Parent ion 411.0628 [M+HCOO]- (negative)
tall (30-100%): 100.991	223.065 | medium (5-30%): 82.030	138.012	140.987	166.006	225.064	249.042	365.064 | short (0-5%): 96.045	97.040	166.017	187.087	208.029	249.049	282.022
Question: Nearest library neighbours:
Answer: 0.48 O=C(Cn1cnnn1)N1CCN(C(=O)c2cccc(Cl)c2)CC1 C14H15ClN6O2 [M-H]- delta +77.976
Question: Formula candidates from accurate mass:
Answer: C16H16Cl2N4O2 (-1.2 ppm), C20H12F2N2OS (+2.1 ppm), C12H16F5O5P (-2.6 ppm), C14H14N4O6S (+3.3 ppm), C16H11N6O3P (+4.3 ppm); 164 CHNOPSFCl formulas within 10 ppm
Question: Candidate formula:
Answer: C16H16Cl2N4O2
Question: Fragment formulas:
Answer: 223.065 C11H12ClN2O-, 187.087 C11H11N2O-, 166.017 C7H5ClN3-, 166.006 C8H5ClNO-, 140.987 C5H2ClN2O-, 138.012 C7H5ClN-, 100.991 C3H2ClN2-, 82.030 C4H4NO-
Question: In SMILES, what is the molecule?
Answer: O=C(Cn1cc(Cl)cn1)N1CCN(Cc2ccc(Cl)cc2)C(=O)C1
Question: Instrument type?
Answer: Bruker timsTOF Pro 2
Question: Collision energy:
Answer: 40 eV
Question: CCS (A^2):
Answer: 195.7
